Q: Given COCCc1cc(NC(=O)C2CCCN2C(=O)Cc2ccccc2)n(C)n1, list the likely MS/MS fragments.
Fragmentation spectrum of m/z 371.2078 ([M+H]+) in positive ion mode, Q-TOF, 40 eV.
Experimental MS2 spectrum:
{"mass": [70.0656, 91.0551, 124.0879, 156.1140, 188.1078, 216.1023, 221.1400, 242.1296, 253.1652, 274.1551],
 "rel_int": [100, 9, 53, 37, 10, 10, 2, 5, 4, 3],
 "annotation": ["C4H8N+", "C7H7+", "C6H10N3+", "C7H14N3O+", "C12H14NO+", "C13H14NO2+", "C11H17N4O+", "", "C12H21N4O2+", ""]}
Collision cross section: 190.1
